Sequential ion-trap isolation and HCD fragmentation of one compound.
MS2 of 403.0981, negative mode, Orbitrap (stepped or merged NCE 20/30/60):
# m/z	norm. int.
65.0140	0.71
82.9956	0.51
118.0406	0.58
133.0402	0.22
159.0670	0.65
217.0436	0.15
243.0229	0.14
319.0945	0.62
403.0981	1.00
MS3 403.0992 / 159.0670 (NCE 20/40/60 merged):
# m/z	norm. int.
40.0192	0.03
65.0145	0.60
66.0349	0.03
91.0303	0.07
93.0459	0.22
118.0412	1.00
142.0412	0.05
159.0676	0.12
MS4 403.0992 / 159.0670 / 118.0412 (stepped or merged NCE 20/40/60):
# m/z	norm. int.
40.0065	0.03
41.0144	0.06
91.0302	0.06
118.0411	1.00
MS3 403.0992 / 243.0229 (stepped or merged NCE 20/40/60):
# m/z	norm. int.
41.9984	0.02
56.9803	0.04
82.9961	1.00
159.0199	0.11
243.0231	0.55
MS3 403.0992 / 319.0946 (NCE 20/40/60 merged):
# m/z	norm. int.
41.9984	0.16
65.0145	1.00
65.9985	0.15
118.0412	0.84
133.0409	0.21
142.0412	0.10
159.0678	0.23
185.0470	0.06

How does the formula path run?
C20H15N6O2S-, minus C8H8N4 gives C12H7N2O2S-
C20H15N6O2S-, minus C4H4S gives C16H11N6O2-
The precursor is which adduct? [M-H]-. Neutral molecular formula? C20H16N6O2S. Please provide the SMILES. Nc1c(C(=O)Nc2cccc(NC(=O)c3cccs3)c2)cnn1-c1ccccn1.
